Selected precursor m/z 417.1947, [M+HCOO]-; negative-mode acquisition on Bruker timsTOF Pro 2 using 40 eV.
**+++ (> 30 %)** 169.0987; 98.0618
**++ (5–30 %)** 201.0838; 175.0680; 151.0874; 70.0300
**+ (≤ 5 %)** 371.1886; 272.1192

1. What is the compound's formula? C20H25FN4O2
2. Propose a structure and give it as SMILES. Cc1c(C(C)NC(=O)CCNC(=O)C2CC2C)cnn1-c1ccc(F)cc1
3. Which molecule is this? N-{1-[1-(4-fluorophenyl)-5-methyl-1H-pyrazol-4-yl]ethyl}-3-[(2-methylcyclopropyl)formamido]propanamide
